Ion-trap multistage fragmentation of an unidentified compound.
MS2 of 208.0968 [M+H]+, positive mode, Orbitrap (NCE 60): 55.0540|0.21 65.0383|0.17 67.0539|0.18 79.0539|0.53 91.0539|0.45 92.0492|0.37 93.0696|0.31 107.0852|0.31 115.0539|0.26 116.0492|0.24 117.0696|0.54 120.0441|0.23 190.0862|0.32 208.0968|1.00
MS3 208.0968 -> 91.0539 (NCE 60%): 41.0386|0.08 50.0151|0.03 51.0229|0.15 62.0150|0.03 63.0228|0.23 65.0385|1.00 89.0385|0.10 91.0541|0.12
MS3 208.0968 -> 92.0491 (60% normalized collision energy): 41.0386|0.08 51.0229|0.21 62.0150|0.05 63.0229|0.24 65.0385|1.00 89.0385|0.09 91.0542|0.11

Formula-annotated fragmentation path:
C11H14NO3+ -(C5H8O3)-> C6H6N+
- From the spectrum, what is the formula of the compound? C11H13NO3
- Canonical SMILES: O=C(O)c1cc2c([nH]c1=O)CCCCC2
